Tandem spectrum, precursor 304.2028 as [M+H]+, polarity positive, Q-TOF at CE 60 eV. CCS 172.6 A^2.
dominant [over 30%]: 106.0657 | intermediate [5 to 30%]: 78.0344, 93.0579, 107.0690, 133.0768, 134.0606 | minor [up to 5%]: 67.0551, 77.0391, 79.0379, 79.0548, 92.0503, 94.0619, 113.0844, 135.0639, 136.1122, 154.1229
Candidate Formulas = C15H30NO3P (-2.7 ppm), C17H25N3O2 (+2.8 ppm), C14H29N3O2S (-8.3 ppm), C14H26F5N (-10.0 ppm); 11 CHNOPSFCl formulas within 10 ppm
Formula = C17H25N3O2
Fragments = 134.0606 C8H8NO+; 133.0768 C8H9N2+; 106.0657 C7H8N+; 93.0579 C6H7N+; 78.0344 C5H4N+
Smiles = O=C(CCc1ccccn1)NC1CCCC1N1CCC(O)C1
Name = N-[(1R,2S)-2-(3-hydroxypyrrolidin-1-yl)cyclopentyl]-3-(pyridin-2-yl)propanamide
